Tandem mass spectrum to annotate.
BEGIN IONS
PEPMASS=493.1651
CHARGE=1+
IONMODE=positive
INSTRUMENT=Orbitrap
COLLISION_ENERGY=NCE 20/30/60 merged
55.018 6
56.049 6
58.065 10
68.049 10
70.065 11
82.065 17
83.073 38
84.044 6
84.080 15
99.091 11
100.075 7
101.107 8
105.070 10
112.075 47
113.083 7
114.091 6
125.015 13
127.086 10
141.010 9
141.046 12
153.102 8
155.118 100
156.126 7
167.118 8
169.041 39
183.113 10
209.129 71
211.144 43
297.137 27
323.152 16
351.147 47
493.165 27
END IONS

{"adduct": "[M+H]+", "formula": "C25H30Cl2N2O4", "smiles": "Cc1cc(Cl)ccc1OC(C)C(=O)N1CCCN(C(=O)C(C)Oc2ccc(Cl)cc2C)CC1"}
